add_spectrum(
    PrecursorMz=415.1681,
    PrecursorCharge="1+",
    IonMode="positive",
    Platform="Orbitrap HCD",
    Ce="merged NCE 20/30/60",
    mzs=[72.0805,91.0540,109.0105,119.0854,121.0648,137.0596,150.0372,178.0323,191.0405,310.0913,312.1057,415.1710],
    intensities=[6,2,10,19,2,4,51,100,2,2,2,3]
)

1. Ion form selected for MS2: [M+H]+
2. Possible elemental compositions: C23H19FN6O (+0.9 ppm), C22H26N2O4S (-1.2 ppm), C11H22F3N10O2P (-2.1 ppm); 80 CHNOPSFCl formulas within 5 ppm
3. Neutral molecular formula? C22H26N2O4S
4. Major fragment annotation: 178.0323 C9H8NOS+; 150.0372 C8H8NS+; 119.0854 C9H11+; 109.0105 C6H5S+; 72.0805 C4H10N+
5. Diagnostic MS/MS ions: 91.0540 = benzyl/tropylium
6. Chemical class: Benzothiazepines
7. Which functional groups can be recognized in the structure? ester, lactam, methoxy, tertiary amine, thioether, benzene ring
8. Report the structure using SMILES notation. COc1ccc(C2Sc3ccccc3N(CCN(C)C)C(=O)C2OC(C)=O)cc1
9. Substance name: diltiazem
